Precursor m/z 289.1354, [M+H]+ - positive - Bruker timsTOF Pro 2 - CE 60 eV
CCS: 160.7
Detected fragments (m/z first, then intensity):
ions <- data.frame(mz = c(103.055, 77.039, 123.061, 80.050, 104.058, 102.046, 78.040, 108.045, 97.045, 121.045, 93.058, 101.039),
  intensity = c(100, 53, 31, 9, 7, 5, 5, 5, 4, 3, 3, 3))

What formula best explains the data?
C16H17FN2O2
Give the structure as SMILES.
CN(CCc1ccc(F)cc1)Cc1ncccc1C(=O)O
